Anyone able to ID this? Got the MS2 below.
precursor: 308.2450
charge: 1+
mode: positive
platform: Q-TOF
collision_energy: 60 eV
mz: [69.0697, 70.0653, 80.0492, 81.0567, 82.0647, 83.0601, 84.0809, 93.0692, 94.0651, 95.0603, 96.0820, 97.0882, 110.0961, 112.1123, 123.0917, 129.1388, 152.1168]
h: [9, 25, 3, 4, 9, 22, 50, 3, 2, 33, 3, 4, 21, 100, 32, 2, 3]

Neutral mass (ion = [M+H]+): 308.2450 - 1.0073 = 307.2377 Da.
Within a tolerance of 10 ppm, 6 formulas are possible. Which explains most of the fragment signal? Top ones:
C16H29N5O +1.7 ppm, 97%
C13H30FN5O2 -2.1 ppm, 60%
C14H34N3O2P -3.7 ppm, 58%
C15H34ClN3O -4.3 ppm, 1%
C13H33N5OS -9.3 ppm, 58%
C16H29N5O accounts for the largest share of fragment intensity and is selected (+1.7 ppm, RDBE 5).
Major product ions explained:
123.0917 C7H11N2+, loss of C9H19N3O
112.1123 C7H14N+, loss of C9H16N4O
110.0961 C7H12N+, loss of C9H18N4O
95.0603 C5H7N2+, loss of C11H23N3O
84.0809 C5H10N+, loss of C11H20N4O; tetrahydropyridinium (piperidine type)
83.0601 C4H7N2+, loss of C12H23N3O
82.0647 C5H8N+, loss of C11H22N4O
70.0653 C4H8N+, loss of C12H22N4O
69.0697 C5H9+, loss of C11H21N5O
For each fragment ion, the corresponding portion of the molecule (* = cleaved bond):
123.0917 *C(C)Cn1cc(C)cn1
112.1123 *C1CCN(CC)CC1
110.0961 *C1CCN(CC)CC1
95.0603 *Cn1cc(C)cn1
Verdict: CCN1CCC(NC(=O)CNC(C)Cn2cc(C)cn2)CC1 (formula C16H29N5O).
